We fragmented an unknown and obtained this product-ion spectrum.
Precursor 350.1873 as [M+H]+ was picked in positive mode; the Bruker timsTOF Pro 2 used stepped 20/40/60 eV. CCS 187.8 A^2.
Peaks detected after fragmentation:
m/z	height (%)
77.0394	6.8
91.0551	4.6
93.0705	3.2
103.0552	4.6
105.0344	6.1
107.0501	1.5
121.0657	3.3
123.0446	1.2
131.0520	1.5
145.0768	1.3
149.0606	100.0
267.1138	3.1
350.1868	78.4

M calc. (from [M+H]+): 350.1873 - 1.0073 = 349.1800 Da
Taking C21H23N3O2 from the 38 candidates at 10 ppm (+2.9 ppm error, RDBE 12).
Product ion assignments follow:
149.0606 C9H9O2+, loss of C12H15N3
121.0657 C8H9O+, loss of C13H15N3O
105.0344 C7H5O+, loss of C14H19N3O
103.0552 C8H7+, loss of C13H17N3O2
93.0705 C7H9+, loss of C14H15N3O2
91.0551 C7H7+, loss of C14H17N3O2; benzyl/tropylium
77.0394 C6H5+, loss of C15H19N3O2; phenyl
Fragment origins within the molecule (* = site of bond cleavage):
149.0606 *Cc1cccc2c1OCCO2
Note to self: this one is c1cc(CN2CCC(c3c[nH]c4ncccc34)CC2)c2c(c1)OCCO2, C21H23N3O2.
